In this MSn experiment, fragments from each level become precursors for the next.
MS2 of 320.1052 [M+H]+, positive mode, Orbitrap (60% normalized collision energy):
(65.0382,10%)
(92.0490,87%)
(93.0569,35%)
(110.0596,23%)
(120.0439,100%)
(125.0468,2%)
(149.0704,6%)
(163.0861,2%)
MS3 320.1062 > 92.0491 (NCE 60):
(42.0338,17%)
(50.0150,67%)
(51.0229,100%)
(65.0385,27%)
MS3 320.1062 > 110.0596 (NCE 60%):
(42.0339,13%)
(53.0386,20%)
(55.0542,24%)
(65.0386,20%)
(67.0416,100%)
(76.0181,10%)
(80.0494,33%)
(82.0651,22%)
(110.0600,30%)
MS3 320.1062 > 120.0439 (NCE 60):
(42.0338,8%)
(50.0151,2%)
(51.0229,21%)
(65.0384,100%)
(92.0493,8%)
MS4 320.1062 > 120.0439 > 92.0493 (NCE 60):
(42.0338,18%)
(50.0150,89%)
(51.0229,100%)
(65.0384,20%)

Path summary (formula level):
C15H18N3O3S+ -(C9H12N2O3S)-> C6H6N+
C15H18N3O3S+ -(C8H12N2O2S)-> C7H6NO+ -(CO)-> C6H6N+
Formula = C15H17N3O3S
Smiles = c1(S(=O)(=O)NCCNC(=O)c2ccc(C)nc2)ccccc1
